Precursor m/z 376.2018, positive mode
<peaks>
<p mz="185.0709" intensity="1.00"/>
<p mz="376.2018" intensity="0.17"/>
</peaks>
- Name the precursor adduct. [M+H]+
- What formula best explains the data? C23H25N3O2
- Fragment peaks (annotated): 185.0709 C11H9N2O+
- What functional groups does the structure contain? amide, benzene ring, piperidine, pyrazole
- Which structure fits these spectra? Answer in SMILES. Cc1ccn(-c2ccc(C(=O)N3CCC(COc4ccccc4)CC3)cc2)n1
- MS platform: Orbitrap ID-X
- Which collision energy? 20% (normalized)
